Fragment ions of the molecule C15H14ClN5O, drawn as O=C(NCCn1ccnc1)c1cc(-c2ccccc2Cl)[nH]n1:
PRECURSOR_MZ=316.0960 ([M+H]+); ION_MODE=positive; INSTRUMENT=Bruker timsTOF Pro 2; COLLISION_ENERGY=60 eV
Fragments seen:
[(114.034, 30)|(141.045, 69) [C9H5N2+]|(149.015, 100)|(150.010, 71)|(204.032, 98) [C10H7ClN3+]|(205.015, 32) [C10H6ClN2O+]]
Collision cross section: 177.9
